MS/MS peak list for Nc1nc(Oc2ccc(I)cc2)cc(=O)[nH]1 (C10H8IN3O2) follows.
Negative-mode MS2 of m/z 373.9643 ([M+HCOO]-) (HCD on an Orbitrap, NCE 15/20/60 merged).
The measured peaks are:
above 30% of base peak: m/z 126.9044,327.9576
5-30%: m/z 242.9418
